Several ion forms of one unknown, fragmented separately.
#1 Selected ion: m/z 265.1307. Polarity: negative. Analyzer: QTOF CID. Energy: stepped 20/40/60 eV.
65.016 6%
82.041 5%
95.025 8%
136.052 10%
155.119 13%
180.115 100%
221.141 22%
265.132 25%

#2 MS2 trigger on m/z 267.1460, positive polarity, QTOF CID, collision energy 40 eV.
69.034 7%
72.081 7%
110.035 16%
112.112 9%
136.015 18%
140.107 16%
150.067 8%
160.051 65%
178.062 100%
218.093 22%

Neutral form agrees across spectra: 266.1380 from 265.1307 as [M-H]-; 266.1387 from 267.1460 as [M+H]+.
1. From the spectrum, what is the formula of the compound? C12H18N4O3
2. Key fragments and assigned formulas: from the [M-H]- precursor, 221.141 C11H17N4O-; 180.115 C9H14N3O-; 155.119 C8H15N2O-; 136.052 C6H6N3O-; 95.025 C4H3N2O-
3. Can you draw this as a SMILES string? CCC1C(C(=O)Nc2cc(C(=O)O)[nH]n2)CCN1C
4. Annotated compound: rac-3-[(2R,3S)-2-ethyl-1-methylpyrrolidine-3-amido]-1H-pyrazole-5-carboxylic acid
